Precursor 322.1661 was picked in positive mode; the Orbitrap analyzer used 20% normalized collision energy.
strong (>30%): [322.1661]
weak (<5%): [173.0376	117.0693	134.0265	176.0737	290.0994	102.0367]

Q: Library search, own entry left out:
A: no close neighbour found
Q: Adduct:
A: [M+H]+
Q: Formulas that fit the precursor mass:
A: C10H20F5N5O (+0.1 ppm), C18H19N5O (-0.4 ppm), C15H20FN5O2 (-4.0 ppm); 13 CHNOPSFCl formulas within 5 ppm
Q: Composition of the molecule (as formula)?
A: C18H19N5O
Q: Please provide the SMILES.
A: Cc1ccc(C)c(C(=O)Nc2cnc(-n3nc(C)cc3C)nc2)c1
